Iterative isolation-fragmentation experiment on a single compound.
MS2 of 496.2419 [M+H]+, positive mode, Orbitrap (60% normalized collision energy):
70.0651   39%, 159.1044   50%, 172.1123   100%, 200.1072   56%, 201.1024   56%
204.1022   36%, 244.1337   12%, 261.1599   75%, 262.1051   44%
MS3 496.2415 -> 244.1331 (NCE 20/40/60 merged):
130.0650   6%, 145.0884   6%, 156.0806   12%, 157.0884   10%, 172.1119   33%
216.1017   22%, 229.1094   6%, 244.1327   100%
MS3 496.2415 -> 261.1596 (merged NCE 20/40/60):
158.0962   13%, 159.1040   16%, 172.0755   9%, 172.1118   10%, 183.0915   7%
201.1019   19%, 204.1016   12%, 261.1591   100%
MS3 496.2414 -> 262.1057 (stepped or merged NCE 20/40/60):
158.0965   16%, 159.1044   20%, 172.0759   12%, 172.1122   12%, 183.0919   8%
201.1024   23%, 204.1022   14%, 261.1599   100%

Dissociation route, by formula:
C25H33F3N3O4+ -(C10H15F3N2O2)-> C15H18NO2+
C25H33F3N3O4+ -(C10H12F3NO2)-> C15H21N2O2+
C25H33F3N3O4+ -(C13H18N2O2)-> C12H15F3NO2+
1. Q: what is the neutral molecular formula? C25H32F3N3O4
2. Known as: Silodosin
3. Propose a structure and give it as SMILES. CC(Cc1cc2c(c(C(N)=O)c1)N(CCCO)CC2)NCCOc1ccccc1OCC(F)(F)F
